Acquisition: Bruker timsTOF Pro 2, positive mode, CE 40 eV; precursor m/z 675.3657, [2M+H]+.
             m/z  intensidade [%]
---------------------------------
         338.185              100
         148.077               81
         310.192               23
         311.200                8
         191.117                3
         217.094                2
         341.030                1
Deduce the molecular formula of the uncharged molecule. C20H23N3O2. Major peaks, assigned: 338.185 C20H24N3O2+; 310.192 C19H24N3O+; 148.077 C9H10NO+. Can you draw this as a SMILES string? Cc1ccccc1C1C(=O)NCCN1C(=O)c1ccc(N(C)C)cc1. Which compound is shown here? 4-[4-(dimethylamino)benzoyl]-3-(2-methylphenyl)piperazin-2-one.
